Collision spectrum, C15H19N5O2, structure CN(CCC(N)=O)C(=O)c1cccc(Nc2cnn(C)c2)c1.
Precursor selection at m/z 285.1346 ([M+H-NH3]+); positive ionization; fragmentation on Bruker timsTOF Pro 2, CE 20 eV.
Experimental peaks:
<msms>
  <p mass_to_charge="101.0714" intensity="5"/>
  <p mass_to_charge="155.0610" intensity="3"/>
  <p mass_to_charge="172.0865" intensity="13"/>
  <p mass_to_charge="185.0937" intensity="3"/>
  <p mass_to_charge="186.1041" intensity="10"/>
  <p mass_to_charge="200.0819" intensity="100"/>
  <p mass_to_charge="201.0778" intensity="3"/>
  <p mass_to_charge="243.1263" intensity="5"/>
</msms>
